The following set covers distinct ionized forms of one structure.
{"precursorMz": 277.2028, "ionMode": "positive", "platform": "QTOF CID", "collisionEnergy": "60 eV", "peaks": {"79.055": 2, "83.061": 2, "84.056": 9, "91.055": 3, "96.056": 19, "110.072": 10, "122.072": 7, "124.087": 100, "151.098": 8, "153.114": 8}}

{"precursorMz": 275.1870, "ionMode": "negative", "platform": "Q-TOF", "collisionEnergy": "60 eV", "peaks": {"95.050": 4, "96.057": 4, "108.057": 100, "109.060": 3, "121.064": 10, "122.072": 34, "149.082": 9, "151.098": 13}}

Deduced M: 276.1955 from 277.2028 as [M+H]+, 276.1943 from 275.1870 as [M-H]-.
formula	C15H24N4O
fragments	from the [M+H]+ precursor, 151.098 C7H11N4+, 124.087 C6H10N3+, 110.072 C5H8N3+, 96.056 C4H6N3+, 84.056 C3H6N3+
smiles	C1C(c2n[nH]c(C)n2)CCN1C(=O)C1CC1CC(C)C
